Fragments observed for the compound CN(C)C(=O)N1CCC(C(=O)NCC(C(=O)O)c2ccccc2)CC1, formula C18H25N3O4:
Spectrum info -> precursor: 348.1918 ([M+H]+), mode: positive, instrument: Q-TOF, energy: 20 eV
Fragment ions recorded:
30-100%: [259.1443 [C15H19N2O2+] 348.1922 [C18H26N3O4+]]
5-30%: [112.0760 [C6H10NO+] 131.0494 [C9H7O+] 149.0599 [C9H9O2+] 257.1287 [C15H17N2O2+] 275.1391 [C15H19N2O3+] 303.1343 [C16H19N2O4+]]
CCS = 180.2
